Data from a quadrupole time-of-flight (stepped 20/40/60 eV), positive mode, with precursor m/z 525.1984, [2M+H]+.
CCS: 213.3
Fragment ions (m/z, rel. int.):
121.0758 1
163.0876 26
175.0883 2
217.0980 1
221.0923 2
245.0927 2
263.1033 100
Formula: C13H14N2O4
Fragments: 263.1033 C13H15N2O4+; 163.0876 C9H11N2O+
Groups: carboxylic acid; amide; lactam; benzene ring
Smiles: O=C1CC(C(=O)O)CN1c1ccc(NC(C)=O)cc1
